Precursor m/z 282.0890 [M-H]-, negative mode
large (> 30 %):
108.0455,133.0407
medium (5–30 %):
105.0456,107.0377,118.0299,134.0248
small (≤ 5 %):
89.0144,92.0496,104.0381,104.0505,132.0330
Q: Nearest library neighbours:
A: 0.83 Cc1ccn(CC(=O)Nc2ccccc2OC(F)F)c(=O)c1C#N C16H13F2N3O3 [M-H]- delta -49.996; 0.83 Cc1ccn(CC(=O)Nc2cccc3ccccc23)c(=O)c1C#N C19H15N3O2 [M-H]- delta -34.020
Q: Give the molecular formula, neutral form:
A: C15H13N3O3
Q: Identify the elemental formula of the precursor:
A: C15H12N3O3-
Q: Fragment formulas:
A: 134.0248 C7H4NO2-; 133.0407 C7H5N2O-; 108.0455 C6H6NO-; 107.0377 C6H5NO-; 105.0456 C6H5N2-
Q: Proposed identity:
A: 2-(3-cyano-4-methyl-2-oxo-1,2-dihydropyridin-1-yl)-N-(2-hydroxyphenyl)acetamide
Q: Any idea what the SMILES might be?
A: c1cc(C)c(C#N)c(=O)n1CC(=O)Nc1ccccc1O
Q: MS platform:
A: Bruker timsTOF Pro 2
Q: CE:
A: 60 eV
Q: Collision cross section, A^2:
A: 167.4
